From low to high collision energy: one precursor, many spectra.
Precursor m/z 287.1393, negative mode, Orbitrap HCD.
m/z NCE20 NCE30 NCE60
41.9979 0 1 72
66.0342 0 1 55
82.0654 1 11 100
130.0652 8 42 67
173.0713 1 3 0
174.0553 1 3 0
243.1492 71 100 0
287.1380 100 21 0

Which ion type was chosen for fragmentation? [M-H]-
Major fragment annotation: 243.1492 C15H19N2O-; 41.9979 CNO-
Molecular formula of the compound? C16H20N2O3
What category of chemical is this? Organic acids and derivatives / Carboxylic acids and derivatives
Structure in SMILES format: CC(C)CC(NC(=O)c1ccc2ccn(C)c2c1)C(=O)O
